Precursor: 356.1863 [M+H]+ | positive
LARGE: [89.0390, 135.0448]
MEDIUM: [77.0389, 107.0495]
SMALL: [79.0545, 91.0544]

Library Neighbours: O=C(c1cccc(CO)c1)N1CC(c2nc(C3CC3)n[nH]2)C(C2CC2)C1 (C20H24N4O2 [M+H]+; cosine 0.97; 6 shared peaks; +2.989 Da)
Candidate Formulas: C21H25NO4 (+1.9 ppm), C11H24ClF2N9 (-5.9 ppm), C12H24F3N7S (+6.8 ppm); 44 CHNOPSFCl formulas within 10 ppm
Formula: C21H25NO4
Smiles: c1ccc(C(=O)N2CCc3cc(OCC)c(OCC)cc3C2)cc1CO
Name: [3-(6,7-diethoxy-1,2,3,4-tetrahydroisoquinoline-2-carbonyl)phenyl]methanol
Instrument: Bruker timsTOF Pro 2
Collision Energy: 60 eV
Ccs: 194.9
